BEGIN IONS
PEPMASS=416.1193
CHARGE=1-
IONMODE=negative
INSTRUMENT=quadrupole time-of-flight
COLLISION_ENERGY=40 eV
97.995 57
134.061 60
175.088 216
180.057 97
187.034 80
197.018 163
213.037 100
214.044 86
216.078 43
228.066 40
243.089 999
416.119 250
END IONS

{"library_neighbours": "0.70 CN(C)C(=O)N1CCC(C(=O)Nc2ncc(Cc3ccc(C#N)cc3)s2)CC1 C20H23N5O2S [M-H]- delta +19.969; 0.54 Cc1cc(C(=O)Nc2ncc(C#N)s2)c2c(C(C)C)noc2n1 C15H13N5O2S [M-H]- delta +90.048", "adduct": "[M-H]-", "candidate_formulas": "C16H24ClF4N3OS (+0.2 ppm), C22H19N5O2S (+1.5 ppm), C20H21FN3O4P (+2.9 ppm), C29H20ClN (-4.4 ppm), C15H26Cl2FN3O5 (+7.7 ppm); 179 CHNOPSFCl formulas within 10 ppm", "formula": "C22H19N5O2S", "fragments": "216.078 C11H10N3O2-; 214.044 C11H8N3S-; 197.018 C11H5N2S-; 187.034 C10H7N2S-; 175.088 C10H11N2O-; 97.995 C3H2N2S-", "smiles": "Cc1noc2nc(C(C)C)cc(C(=O)Nc3ncc(Cc4ccc(C#N)cc4)s3)c12"}
